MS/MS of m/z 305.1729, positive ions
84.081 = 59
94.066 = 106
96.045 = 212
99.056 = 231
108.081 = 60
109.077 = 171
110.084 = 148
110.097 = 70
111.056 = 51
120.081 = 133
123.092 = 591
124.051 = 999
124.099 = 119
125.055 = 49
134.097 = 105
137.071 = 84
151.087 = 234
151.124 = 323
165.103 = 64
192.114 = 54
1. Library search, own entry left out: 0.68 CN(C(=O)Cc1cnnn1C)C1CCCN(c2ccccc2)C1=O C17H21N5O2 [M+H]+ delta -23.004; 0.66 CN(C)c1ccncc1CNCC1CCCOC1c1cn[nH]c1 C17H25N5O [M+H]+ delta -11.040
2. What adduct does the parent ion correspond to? [M+H]+
3. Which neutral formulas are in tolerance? C13H24F4O3 (-1.8 ppm), C14H20N6O2 (+2.8 ppm), C22H21F (+9.5 ppm); 24 CHNOPSFCl formulas within 10 ppm
4. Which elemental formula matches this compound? C14H20N6O2
5. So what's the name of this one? 1,5-dimethyl-N-[(1S,2R)-2-[(1-methyl-1H-pyrazol-4-yl)oxy]cyclopentyl]-1H-1,2,3-triazole-4-carboxamide
6. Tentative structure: C1CCC(NC(=O)c2nnn(C)c2C)C1Oc1cnn(C)c1
7. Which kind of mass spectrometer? Bruker timsTOF Pro 2
8. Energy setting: 40 eV
9. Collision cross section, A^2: 169.4
